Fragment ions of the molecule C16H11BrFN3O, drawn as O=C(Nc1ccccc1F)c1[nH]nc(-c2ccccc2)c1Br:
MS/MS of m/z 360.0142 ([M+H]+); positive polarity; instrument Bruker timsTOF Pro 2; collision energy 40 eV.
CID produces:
113.039=3, 114.047=7, 192.965=7, 193.961=13, 248.967=100 (C10H6BrN2O+)
